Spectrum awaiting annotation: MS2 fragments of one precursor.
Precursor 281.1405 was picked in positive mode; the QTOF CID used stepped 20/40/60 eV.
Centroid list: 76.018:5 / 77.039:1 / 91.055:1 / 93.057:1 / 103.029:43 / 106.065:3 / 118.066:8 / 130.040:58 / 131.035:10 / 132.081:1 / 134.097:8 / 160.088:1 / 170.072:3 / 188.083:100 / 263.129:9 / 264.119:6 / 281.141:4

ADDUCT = [M+H]+
NEUTRAL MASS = 280.1324
PRECURSOR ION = C16H17N4O+
FRAGMENTS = 263.129 C16H15N4+; 188.083 C10H10N3O+; 170.072 C10H8N3+; 134.097 C9H12N+; 130.040 C7H4N3+; 118.066 C8H8N+; 103.029 C6H3N2+; 76.018 C5H2N+
NEUTRAL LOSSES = H2O (water) to 263.129
FORMULA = C16H16N4O
RDBE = 11
GROUPS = amide, aniline nitrogen, nitrile, benzene ring, pyridine
SMILES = N(C(=O)c1ccc(C#N)cn1)C(C)CNc1ccccc1
